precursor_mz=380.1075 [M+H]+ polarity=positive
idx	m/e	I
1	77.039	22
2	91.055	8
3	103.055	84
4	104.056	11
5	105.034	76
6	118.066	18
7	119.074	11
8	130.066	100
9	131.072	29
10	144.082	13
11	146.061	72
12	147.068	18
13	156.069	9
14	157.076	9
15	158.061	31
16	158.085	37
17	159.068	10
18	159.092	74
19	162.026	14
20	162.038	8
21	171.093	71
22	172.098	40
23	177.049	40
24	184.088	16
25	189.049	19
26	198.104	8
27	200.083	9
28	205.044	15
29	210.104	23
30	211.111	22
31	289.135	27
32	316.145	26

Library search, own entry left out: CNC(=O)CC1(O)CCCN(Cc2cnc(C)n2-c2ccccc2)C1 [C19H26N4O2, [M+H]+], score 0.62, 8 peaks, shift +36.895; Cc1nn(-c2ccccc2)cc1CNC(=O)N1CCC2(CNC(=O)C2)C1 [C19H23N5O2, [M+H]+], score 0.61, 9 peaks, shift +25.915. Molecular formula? C20H17N3O3S. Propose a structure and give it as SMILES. Cc1cccc(-n2ccnc2S(=O)(=O)Cc2cc(-c3ccccc3)on2)c1. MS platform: Bruker timsTOF Pro 2. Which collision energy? 40 eV. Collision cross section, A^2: 189.4.
